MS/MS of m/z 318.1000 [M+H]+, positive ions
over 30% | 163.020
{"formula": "C14H12FN5O3", "precursor_ion": "C14H13FN5O3+", "fragments": "163.020 C9H4FO2+", "smiles": "O=C(c1ccc(F)c2occc12)N1CCOCC1c1nnn[nH]1", "name": "4-(7-fluoro-1-benzofuran-4-carbonyl)-3-(1H-1,2,3,4-tetrazol-5-yl)morpholine", "instrument": "Bruker timsTOF Pro 2", "collision_energy": "20 eV", "ccs": "167.6"}
